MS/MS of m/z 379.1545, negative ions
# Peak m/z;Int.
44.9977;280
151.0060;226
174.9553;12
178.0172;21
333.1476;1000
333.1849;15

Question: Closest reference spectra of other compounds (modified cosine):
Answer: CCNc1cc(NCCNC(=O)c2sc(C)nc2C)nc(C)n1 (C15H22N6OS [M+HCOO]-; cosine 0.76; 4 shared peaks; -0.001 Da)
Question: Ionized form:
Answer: [M+HCOO]-
Question: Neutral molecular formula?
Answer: C17H23ClN4O
Question: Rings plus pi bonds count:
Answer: 8
Question: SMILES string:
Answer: CC(C)(C)CC(C)(C)NC(=O)c1cc(-n2cnnc2)ccc1Cl
Question: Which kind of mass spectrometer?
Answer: Orbitrap ID-X
Question: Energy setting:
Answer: NCE 20
